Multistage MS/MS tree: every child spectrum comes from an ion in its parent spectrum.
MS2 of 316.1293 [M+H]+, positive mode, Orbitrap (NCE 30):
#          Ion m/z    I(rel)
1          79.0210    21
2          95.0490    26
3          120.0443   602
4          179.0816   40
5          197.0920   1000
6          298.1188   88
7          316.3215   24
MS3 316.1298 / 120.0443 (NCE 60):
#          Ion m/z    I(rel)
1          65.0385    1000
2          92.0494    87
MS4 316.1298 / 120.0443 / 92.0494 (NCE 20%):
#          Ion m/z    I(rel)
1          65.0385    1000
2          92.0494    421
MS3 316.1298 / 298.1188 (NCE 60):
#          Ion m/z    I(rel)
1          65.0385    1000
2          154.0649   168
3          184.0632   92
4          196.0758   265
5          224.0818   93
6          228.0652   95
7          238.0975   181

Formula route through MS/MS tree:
C16H18N3O4+, minus C9H12N2O3 gives C7H6NO+, minus CO gives C6H6N+
C16H18N3O4+, minus H2O gives C16H16N3O3+
1. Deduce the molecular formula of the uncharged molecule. C16H17N3O4
2. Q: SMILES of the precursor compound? CCc1n[nH]c(=O)c(C(=O)Nc2ccc(C(=O)O)cc2)c1CC
